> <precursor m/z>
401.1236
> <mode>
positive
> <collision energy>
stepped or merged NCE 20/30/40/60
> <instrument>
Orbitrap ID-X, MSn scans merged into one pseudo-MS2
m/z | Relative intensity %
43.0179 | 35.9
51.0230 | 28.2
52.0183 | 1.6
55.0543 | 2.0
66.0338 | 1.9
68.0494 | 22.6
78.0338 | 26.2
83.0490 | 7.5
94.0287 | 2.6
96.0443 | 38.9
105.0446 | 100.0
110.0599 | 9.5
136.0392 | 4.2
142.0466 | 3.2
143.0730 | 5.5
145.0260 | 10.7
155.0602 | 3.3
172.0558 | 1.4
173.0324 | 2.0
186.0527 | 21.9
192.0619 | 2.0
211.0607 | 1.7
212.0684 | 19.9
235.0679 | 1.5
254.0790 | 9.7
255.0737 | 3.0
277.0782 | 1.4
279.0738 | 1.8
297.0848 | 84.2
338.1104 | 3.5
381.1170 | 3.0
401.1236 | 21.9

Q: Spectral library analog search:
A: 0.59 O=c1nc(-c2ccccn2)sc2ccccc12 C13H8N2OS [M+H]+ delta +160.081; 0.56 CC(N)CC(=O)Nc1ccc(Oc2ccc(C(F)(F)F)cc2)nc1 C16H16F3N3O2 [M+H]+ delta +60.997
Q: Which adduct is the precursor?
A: [M+H]+
Q: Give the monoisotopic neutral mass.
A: 400.1147
Q: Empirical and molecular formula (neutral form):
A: C20H15F3N4O2
Q: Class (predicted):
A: Trifluoromethylbenzenes
Q: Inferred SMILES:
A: CC(=O)C1=C(C)N(c2cccc(C(F)(F)F)c2)C(=O)NC1c1ccc(C#N)nc1
